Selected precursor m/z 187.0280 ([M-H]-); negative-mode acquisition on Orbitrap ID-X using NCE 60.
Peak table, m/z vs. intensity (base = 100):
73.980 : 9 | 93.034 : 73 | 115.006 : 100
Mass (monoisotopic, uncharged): 188.0353
Formula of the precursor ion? C7H8ClN2O2-
Annotate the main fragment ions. 115.006 C4H4ClN2-
m/z 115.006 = C4H4ClN2-
Which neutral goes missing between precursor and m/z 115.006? C3H4O2
MolecularFormula: C7H9ClN2O2
Hydrogen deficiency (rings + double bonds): 4
Annotated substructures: carboxylic acid; pyrazole; aryl chloride
Report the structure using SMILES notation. Cc1nn(C(C)C(=O)O)cc1Cl
What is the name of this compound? 2-(4-chloro-3-methyl-1H-pyrazol-1-yl)propanoic acid
